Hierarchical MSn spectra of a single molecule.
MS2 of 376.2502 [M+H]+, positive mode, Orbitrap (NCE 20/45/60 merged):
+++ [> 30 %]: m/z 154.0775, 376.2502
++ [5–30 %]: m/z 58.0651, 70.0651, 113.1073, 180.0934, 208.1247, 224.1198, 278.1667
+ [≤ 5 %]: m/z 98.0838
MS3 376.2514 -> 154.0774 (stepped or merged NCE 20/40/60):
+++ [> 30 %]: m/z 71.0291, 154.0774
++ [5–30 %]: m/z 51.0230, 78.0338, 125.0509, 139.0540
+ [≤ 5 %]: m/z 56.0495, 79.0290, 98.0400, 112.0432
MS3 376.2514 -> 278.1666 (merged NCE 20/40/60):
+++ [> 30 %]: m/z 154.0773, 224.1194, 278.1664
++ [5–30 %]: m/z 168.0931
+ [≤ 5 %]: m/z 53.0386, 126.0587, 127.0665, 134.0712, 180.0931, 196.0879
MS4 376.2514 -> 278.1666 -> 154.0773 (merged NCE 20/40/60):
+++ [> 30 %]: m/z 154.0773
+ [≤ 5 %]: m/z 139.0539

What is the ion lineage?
C20H31FN5O+ -(C13H22N2O)-> C7H9FN3+
C20H31FN5O+ -(C5H10N2)-> C15H21FN3O+ -(C8H12O)-> C7H9FN3+
{"formula": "C20H30FN5O", "smiles": "CCc1ncnc(N2CCC(OCC#CCN3CCN(C)CC3)CC2)c1F"}
